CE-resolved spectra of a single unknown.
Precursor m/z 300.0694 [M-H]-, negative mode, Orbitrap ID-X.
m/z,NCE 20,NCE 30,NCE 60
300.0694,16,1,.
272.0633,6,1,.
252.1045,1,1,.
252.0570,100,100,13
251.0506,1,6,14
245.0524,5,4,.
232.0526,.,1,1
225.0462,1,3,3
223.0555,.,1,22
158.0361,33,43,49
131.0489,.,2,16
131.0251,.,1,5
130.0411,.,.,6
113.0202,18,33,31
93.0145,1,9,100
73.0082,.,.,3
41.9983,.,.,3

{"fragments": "113.0202 C6H3F2-, 93.0145 C6H2F-", "formula": "C14H9F2N5O", "smiles": "O=C(Nc1ccc(-n2cnnn2)cc1)c1ccc(F)cc1F"}
